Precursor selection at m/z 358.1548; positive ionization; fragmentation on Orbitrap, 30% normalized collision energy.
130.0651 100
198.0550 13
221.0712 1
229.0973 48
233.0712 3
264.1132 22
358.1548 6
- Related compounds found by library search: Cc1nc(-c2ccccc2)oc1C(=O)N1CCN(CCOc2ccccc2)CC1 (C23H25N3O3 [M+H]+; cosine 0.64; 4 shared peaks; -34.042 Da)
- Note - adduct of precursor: [M+H]+
- Neutral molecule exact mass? 357.1477
- What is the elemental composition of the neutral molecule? C22H19N3O2
- Major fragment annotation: 264.1132 C16H14N3O+; 229.0973 C13H13N2O2+; 130.0651 C9H8N+
- Structure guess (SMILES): CN(Cc1cc2ccccc2[nH]1)C(=O)c1cnccc1Oc1ccccc1
